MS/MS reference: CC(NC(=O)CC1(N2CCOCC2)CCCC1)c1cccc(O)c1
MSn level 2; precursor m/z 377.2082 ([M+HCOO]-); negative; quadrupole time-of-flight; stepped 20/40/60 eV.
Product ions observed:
strong (>30%): 331.2039
medium (5-30%): 119.0502 244.1350
CCS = 190.0
